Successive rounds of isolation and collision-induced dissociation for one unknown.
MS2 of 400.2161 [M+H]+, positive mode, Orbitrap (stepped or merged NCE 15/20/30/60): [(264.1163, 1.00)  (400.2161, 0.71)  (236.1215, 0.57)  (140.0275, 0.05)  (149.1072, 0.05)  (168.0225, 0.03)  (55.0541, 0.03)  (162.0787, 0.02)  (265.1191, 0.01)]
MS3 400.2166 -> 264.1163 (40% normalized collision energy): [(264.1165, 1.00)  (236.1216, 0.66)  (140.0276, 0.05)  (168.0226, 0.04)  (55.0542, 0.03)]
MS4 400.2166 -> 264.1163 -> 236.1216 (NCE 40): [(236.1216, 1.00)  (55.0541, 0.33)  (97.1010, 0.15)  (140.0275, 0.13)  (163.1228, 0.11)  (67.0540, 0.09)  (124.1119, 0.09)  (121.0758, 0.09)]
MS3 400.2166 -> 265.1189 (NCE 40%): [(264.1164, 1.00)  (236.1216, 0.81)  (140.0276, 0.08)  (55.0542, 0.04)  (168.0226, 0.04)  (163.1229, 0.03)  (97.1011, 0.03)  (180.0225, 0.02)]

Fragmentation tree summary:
C21H30N5OS+ -(C8H12N2)-> C13H18N3OS+ -(CO)-> C12H18N3S+
Formula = C21H29N5OS
Smiles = CCC1CCCCN1c1cc(SCC(=O)Nc2ccc(N(C)C)cc2)ncn1
Name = N-[4-(DIMETHYLAMINO)PHENYL]-2-{[6-(2-ETHYLPIPERIDIN-1-YL)PYRIMIDIN-4-YL]SULFANYL}ACETAMIDE
